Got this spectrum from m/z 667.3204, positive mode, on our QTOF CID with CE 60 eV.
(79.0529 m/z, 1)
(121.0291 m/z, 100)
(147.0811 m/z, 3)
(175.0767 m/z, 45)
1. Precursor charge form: [2M+H]+
2. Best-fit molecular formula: C18H23NO5
3. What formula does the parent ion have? C36H47N2O10+
4. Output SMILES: O=C(O)CN(C(=O)c1ccc(OCC2CC2)cc1)C1CCOCC1
5. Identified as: 2-{1-[4-(cyclopropylmethoxy)phenyl]-N-(oxan-4-yl)formamido}acetic acid
